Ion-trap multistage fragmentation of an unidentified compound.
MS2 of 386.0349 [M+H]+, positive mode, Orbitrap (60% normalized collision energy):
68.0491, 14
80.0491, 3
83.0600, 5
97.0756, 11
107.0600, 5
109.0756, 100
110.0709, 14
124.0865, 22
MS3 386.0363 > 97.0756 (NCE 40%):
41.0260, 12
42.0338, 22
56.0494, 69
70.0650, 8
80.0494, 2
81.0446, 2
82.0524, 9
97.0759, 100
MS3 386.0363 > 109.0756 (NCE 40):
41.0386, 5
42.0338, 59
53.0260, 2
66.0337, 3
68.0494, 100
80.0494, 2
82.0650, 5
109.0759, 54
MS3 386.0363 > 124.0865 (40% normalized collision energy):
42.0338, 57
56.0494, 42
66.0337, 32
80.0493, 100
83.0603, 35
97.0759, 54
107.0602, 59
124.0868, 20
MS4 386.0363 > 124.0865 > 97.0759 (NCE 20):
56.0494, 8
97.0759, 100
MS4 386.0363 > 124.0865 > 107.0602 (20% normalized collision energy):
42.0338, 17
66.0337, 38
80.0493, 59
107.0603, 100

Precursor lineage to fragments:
C14H17IN3O2+ -(C9H8INO2)-> C5H9N2+
C14H17IN3O2+ -(C8H8INO2)-> C6H9N2+
C14H17IN3O2+ -(C8H7IO2)-> C6H10N3+ -(CHN)-> C5H9N2+
C14H17IN3O2+ -(C8H7IO2)-> C6H10N3+ -(H3N)-> C6H7N2+
FORMULA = C14H16IN3O2
NAME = N-[(1,3-dimethyl-1H-pyrazol-4-yl)methyl]-2-(4-iodophenoxy)acetamide
SMILES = Cc1nn(C)cc1CNC(=O)COc1ccc(I)cc1
